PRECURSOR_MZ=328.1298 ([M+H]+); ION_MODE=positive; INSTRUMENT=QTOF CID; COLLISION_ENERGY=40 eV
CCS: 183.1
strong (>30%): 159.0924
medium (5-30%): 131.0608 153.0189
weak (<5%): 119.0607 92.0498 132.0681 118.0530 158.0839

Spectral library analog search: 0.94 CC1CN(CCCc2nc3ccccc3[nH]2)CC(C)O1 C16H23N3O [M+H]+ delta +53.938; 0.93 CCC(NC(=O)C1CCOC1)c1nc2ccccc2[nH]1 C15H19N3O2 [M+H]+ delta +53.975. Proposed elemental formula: C17H17N3O4. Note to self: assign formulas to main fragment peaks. 159.0924 C10H11N2+, 153.0189 C7H5O4+, 131.0608 C8H7N2+, 119.0607 C7H7N2+. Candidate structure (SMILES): CCC(NC(=O)c1cc(C(=O)OC)co1)c1nc2ccccc2[nH]1.
